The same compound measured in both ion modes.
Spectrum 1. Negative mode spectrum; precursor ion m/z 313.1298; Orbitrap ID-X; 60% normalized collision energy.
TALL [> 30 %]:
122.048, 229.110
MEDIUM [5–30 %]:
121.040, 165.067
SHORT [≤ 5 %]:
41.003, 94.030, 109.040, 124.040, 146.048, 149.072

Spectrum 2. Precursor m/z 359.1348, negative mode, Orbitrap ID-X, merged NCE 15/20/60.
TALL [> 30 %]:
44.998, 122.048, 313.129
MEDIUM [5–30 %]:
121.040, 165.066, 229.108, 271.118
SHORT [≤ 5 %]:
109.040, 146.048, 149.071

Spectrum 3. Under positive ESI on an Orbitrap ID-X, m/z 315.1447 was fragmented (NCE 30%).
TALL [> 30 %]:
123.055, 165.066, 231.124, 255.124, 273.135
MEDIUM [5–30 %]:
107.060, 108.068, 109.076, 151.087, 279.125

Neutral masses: 314.1371 from 313.1298 as [M-H]-, 314.1366 from 359.1348 as [M+HCOO]-, 314.1374 from 315.1447 as [M+H]+.
FORMULA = C16H18N4O3
FRAGMENTS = from the [M+HCOO]- precursor, 313.129 C16H17N4O3-; 271.118 C14H15N4O2-; 165.066 C8H9N2O2-; 122.048 C6H6N2O-; 121.040 C6H5N2O-
SMILES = CC(=O)Nc1ccc(Oc2ccc(NC(C)=O)c(N)c2)cc1N
NAME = N-{4-[4-(acetylamino)-3-aminophenoxy]-2-aminophenyl}acetamide
